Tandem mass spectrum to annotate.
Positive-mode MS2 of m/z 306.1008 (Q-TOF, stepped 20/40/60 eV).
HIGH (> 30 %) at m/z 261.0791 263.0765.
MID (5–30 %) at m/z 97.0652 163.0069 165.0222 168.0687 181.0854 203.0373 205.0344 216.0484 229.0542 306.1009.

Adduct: [M+H]+
Formula: C15H16ClN3O2
Smiles: N#Cc1ccc(Cl)cc1N1CC2COCCC2(C(N)=O)C1
Name: (3aR,7aR)-2-(5-chloro-2-cyanophenyl)-octahydropyrano[3,4-c]pyrrole-7a-carboxamide
